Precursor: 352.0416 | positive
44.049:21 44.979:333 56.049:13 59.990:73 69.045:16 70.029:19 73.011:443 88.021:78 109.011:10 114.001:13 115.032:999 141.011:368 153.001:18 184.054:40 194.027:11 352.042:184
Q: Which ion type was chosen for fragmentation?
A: [M+H]+
Q: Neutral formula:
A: C14H13N3O4S2
Q: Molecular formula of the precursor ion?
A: C14H14N3O4S2+
Q: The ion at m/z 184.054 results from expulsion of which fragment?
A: C7H4O3S
Q: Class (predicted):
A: Organoheterocyclic compounds / Benzothiazines
Q: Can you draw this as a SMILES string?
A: Cc1cnc(NC(=O)C2=C(O)c3ccccc3S(=O)(=O)N2C)s1
Q: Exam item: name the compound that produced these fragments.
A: meloxicam
Q: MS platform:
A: Orbitrap ID-X, MSn scans merged into one pseudo-MS2
Q: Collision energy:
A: merged NCE 15/20/30/40/60
